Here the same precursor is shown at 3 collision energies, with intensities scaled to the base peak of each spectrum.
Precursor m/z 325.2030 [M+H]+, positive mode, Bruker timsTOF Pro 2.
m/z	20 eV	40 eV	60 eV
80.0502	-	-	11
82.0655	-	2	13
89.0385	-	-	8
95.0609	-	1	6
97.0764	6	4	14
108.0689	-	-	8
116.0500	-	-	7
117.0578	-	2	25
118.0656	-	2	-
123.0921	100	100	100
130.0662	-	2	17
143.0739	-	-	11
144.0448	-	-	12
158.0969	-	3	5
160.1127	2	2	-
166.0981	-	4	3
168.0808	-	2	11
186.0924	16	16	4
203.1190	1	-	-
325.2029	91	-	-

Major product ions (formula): 186.0924 C12H12NO+; 168.0808 C12H10N+; 144.0448 C9H6NO+; 143.0739 C10H9N+; 130.0662 C9H8N+; 123.0921 C7H11N2+; 117.0578 C8H7N+; 97.0764 C5H9N2+
Formula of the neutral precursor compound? C19H24N4O
Structure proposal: CCCn1c(C(=O)NC(C)c2cn(C)nc2C)cc2ccccc21
